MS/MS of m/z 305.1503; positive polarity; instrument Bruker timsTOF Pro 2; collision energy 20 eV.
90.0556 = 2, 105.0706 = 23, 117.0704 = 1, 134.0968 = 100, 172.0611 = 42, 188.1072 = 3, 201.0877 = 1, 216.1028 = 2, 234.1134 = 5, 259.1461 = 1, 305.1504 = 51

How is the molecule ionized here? [M+H]+
Monoisotopic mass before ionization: 304.1423
Candidate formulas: C13H21FN2O5 (-1.4 ppm), C16H20N2O4 (+2.4 ppm), C15H23F2O2P (+8.7 ppm); 29 CHNOPSFCl formulas within 10 ppm
Q: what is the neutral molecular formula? C16H20N2O4
Putative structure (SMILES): CN(CC(=O)O)C(=O)C1CC(=O)N(CCc2ccccc2)C1
